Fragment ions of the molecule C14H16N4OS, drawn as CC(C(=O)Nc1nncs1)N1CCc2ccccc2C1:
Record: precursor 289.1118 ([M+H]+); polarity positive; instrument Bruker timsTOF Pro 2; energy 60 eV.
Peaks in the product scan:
{"productMz": [77.0390,91.0547,103.0548,105.0703,115.0550,117.0705,119.0861,127.0546,128.0627,130.0658,131.0753,143.0863,144.0818,145.0887,158.0966,160.1128],
 "I": [6,44,7,47,75,97,17,4,23,43,21,6,18,15,15,100],
 "assignment": ["C6H5+","C7H7+","C8H7+","C8H9+","C9H7+","C9H9+","C9H11+","C10H7+","C10H8+","C9H8N+","","C11H11+","C10H10N+","C10H11N+","C11H12N+","C11H14N+"]}
CCS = 164.6
